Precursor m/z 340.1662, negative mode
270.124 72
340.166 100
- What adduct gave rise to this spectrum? [M-H]-
- Formulas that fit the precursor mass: C9H21F2N9O3 (-0.2 ppm), C19H23N3O3 (-1.4 ppm), C14H23F4N3O2 (+2.5 ppm), C13H29Cl2N5O (-4.2 ppm), C16H24FN3O4 (-4.7 ppm); 20 CHNOPSFCl formulas within 5 ppm
- Molecular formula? C19H23N3O3
- Which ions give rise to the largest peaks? 270.124 C15H16N3O2-
- Ring/double-bond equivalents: 10
- Detected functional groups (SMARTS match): amide; benzene ring; pyridine; piperidine
- SMILES: CCCC(=O)N1CCCC(C(=O)Nc2cccc3c(=O)[nH]ccc23)C1
- Instrument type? Orbitrap ID-X
- Which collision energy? 20% (normalized)
